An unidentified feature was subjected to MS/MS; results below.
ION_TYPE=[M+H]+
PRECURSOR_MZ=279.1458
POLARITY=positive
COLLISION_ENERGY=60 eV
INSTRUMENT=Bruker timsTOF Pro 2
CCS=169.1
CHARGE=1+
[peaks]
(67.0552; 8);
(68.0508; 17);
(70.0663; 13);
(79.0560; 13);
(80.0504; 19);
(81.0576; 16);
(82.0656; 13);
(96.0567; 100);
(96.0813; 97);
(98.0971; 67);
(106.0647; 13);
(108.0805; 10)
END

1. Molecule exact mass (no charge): 278.1379
2. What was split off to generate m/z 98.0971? C7H7N3O3
3. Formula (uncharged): C13H18N4O3
4. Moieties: amide; lactam; methoxy; pyrimidine
5. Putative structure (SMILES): COC1CCCCN(CC(=O)Nc2cncnc2)C1=O
